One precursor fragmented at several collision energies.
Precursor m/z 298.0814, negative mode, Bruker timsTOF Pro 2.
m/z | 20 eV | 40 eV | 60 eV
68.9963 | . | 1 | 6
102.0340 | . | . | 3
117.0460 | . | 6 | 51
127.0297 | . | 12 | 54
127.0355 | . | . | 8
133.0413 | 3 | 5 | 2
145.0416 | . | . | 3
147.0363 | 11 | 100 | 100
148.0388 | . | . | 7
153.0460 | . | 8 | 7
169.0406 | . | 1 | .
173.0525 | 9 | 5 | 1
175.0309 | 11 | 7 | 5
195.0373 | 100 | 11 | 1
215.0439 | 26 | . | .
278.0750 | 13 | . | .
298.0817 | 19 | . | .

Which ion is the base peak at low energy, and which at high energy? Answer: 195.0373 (C9H5F2N2O-) and 147.0363 (C8H4FN2-), respectively.
1. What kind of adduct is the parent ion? [M-H]-
2. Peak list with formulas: 278.0750 C13H10F2N3O2-; 215.0439 C9H6F3N2O-; 195.0373 C9H5F2N2O-; 175.0309 C9H4FN2O-; 147.0363 C8H4FN2-; 127.0297 C8H3N2-; 117.0460 C7H5N2-
3. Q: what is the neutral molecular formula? C13H12F3N3O2
4. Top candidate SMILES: Cc1cc(C(=O)Nc2ccccc2NCC(F)(F)F)on1
